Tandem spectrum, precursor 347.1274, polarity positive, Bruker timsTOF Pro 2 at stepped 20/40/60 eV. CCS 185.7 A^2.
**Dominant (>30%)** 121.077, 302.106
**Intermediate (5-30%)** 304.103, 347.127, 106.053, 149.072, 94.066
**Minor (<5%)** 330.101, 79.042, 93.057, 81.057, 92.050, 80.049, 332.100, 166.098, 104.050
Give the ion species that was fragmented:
[M+H]+
Neutral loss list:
CH3NO (formamide (or NH3 + CO)) to 302.106
Formula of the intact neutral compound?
C17H19ClN4O2
Propose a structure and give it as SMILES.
CN(C)c1ccnc(C(=O)NC(C)(C(N)=O)c2cccc(Cl)c2)c1
Annotated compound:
2-(3-chlorophenyl)-2-{[4-(dimethylamino)pyridin-2-yl]formamido}propanamide
